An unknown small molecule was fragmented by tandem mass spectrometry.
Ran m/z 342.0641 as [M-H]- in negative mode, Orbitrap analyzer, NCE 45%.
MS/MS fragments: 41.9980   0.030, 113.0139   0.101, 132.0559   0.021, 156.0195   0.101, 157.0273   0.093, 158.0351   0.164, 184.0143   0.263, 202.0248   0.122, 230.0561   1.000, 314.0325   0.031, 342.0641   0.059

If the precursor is [M-H]-, then M = 342.0641 + 1.0073 = 343.0714 Da.
Of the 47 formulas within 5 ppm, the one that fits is C17H14ClN3O3 (-2.9 ppm, RDBE 12).
Explaining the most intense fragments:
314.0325 C15H9ClN3O3-, loss of ethylene (C2H4)
230.0561 C11H8N3O3-, loss of C6H5Cl
202.0248 C9H4N3O3-, loss of C8H9Cl
184.0143 C9H2N3O2-, loss of C8H11ClO
158.0351 C8H4N3O-, loss of C9H9ClO2
157.0273 C8H3N3O-, loss of C9H10ClO2
156.0195 C8H2N3O-, loss of C9H11ClO2
113.0139 C7HN2-, loss of C10H12ClNO3
41.9980 CNO-, loss of C16H13ClN2O2; cyanate
Result: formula C17H14ClN3O3, SMILES CCOC(=O)c1cnn2ccc(NC(=O)c3ccccc3Cl)cc12
